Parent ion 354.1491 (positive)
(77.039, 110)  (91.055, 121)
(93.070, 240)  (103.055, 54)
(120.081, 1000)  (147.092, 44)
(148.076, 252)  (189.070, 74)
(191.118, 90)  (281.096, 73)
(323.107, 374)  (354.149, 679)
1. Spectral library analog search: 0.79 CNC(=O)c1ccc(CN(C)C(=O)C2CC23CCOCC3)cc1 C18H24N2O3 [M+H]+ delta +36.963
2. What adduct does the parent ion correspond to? [M+H]+
3. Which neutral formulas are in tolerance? C17H19N7S (-1.2 ppm), C14H17F2N7O2 (+1.8 ppm), C16H23N3O4S (+2.5 ppm), C11H24ClN7O2S (+5.0 ppm), C20H15N7 (+8.3 ppm); 65 CHNOPSFCl formulas within 10 ppm
4. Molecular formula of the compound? C16H23N3O4S
5. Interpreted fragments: 323.107 C15H19N2O4S+, 281.096 C13H17N2O3S+, 191.118 C11H15N2O+, 148.076 C9H10NO+, 147.092 C9H11N2+, 120.081 C8H10N+, 103.055 C8H7+, 91.055 C7H7+
6. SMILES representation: CNC(=O)CC1CS(=O)(=O)CCN1C(=O)c1ccc(C(C)C)cn1
7. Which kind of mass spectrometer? Bruker timsTOF Pro 2
8. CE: 20/40/60 eV combined
9. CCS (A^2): 185.8
